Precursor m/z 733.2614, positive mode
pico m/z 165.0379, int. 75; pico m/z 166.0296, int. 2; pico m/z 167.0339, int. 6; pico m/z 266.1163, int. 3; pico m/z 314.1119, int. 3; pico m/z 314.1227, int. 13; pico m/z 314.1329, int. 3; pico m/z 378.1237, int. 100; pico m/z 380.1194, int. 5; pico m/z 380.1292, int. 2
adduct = [2M+Na]+
formula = C19H21N3O2S
precursor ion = C38H42N6NaO4S2+
smiles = CN(CC(=O)N1CCCC1)C(=O)c1ccc(Sc2ccccn2)cc1
instrument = Bruker timsTOF Pro 2
collision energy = 60 eV
ccs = 274.9
